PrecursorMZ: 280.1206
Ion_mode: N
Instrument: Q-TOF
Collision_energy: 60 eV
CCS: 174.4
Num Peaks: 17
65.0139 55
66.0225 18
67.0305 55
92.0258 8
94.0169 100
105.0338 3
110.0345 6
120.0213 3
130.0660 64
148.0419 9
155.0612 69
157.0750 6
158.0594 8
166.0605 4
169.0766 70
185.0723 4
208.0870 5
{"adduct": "[M-H]-", "candidate_formulas": "C15H15N5O (+0.8 ppm), C15H23NS2 (+2.4 ppm), C14H20ClN3O (-5.7 ppm); 18 CHNOPSFCl formulas within 10 ppm", "formula": "C15H15N5O", "precursor_ion": "C15H14N5O-", "groups": "amide, benzene ring, pyrazole", "smiles": "Cc1ccc(-n2cc(NC(=O)c3cc[nH]n3)cn2)c(C)c1"}
